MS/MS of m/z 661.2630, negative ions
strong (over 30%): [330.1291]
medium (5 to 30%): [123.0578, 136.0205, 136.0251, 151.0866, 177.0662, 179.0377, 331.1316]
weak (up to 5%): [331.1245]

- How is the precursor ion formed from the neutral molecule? [2M-H]-
- Best-fit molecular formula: C17H21N3O2S
- Precursor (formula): C34H41N6O4S2-
- Fragmentation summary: 177.0662 C9H9N2O2-, 151.0866 C8H11N2O-, 123.0578 C6H7N2O-
- What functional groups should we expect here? amide; thioether; benzene ring; pyrimidine
- Write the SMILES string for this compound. c1(=O)nc(C)c(CCC(=O)NCc2ccc(SC)cc2)c(C)[nH]1
- Instrument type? Bruker timsTOF Pro 2
- Which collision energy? 20/40/60 eV combined
- CCS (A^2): 245.4
